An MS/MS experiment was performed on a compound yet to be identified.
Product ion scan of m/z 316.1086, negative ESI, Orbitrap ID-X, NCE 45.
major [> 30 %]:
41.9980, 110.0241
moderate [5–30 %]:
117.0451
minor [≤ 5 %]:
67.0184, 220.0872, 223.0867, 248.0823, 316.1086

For [M-H]- the neutral molecule weighs 316.1086 + 1.0073 = 317.1159.
Accurate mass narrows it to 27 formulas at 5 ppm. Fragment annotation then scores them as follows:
C11H19N5O4S +0.3 ppm, 100%
C9H13F2N9O2 -0.5 ppm, 100%
C11H16F5N3O2 -1.2 ppm, 90%
C19H15N3O2 -1.7 ppm, 100%
C10H17FN7O2P -2.1 ppm, 100%
Result: C19H15N3O2 (-1.7 ppm, RDBE 14). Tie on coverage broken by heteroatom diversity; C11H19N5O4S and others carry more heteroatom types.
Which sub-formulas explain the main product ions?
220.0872 C14H10N3-, loss of C5H4O2
117.0451 C7H5N2-, loss of C12H9NO2
110.0241 C5H4NO2-, loss of C14H10N2
41.9980 CNO-, loss of C18H14N2O; cyanate
Conclusion: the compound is O=C(NC(c1ccccc1)c1nc2ccccc2[nH]1)c1ccco1, formula C19H15N3O2.
